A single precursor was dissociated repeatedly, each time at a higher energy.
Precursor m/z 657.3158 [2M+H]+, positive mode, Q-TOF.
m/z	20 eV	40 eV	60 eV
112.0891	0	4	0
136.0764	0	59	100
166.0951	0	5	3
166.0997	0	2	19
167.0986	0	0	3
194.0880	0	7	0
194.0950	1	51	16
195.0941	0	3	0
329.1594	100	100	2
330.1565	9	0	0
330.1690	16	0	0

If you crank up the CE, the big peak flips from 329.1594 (C17H21N4O3+) to 136.0764 (C8H10NO+).
Q: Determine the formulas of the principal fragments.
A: 329.1594 C17H21N4O3+, 136.0764 C8H10NO+
Q: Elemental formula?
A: C17H20N4O3
Q: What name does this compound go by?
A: N-(3,5-dimethyl-1H-pyrazol-4-yl)-1-(4-methoxyphenyl)-5-oxopyrrolidine-3-carboxamide
Q: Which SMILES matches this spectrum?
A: COc1ccc(N2CC(C(=O)Nc3c(C)n[nH]c3C)CC2=O)cc1
